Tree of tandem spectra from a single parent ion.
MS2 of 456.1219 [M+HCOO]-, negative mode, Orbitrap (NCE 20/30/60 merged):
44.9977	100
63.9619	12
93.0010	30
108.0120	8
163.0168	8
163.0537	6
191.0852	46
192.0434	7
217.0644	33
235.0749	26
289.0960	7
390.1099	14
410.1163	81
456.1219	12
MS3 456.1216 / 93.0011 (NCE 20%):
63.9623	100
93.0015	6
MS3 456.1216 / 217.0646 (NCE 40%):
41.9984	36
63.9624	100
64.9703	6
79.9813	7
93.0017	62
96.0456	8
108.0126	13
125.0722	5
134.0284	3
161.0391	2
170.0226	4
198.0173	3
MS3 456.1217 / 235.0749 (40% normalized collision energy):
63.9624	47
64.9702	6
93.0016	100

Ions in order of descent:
C17H22F4N3O5S-, minus C15H17F4N3O3 gives C2H5O2S-
Molecular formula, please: C16H21F4N3O3S. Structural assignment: CCS(=O)(=O)N1CCC(NC(=O)NCc2ccc(F)cc2C(F)(F)F)CC1.
